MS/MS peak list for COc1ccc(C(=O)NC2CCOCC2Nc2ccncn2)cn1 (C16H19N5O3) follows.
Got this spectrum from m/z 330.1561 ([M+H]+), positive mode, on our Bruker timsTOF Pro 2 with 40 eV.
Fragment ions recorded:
136.040 999 C7H6NO2+
178.098 108 C9H12N3O+
96.056 89 C4H6N3+
108.045 86 C6H6NO+
95.013 74 C5H3O2+
108.056 63 C5H6N3+
83.050 44 C5H7O+
150.067 40 C7H8N3O+
148.087 39 C8H10N3+
160.088 22 C9H10N3+
122.072 21 C6H8N3+
